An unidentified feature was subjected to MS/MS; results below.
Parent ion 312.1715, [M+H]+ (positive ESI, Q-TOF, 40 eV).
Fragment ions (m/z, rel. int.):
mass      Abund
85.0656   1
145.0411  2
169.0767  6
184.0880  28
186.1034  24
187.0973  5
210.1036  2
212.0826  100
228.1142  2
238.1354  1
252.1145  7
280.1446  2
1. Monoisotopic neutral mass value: 311.1634
2. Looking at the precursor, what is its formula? C18H22N3O2+
3. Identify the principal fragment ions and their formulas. 212.0826 C12H10N3O+; 186.1034 C11H12N3+; 184.0880 C11H10N3+
4. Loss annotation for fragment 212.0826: C6H12O
5. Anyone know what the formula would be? C18H21N3O2
6. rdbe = 10
7. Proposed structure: c1cc(-c2nccc(C)n2)ccc1NC(=O)CC1(OC)CCC1
8. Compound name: 2-(1-methoxycyclobutyl)-N-[4-(4-methylpyrimidin-2-yl)phenyl]acetamide
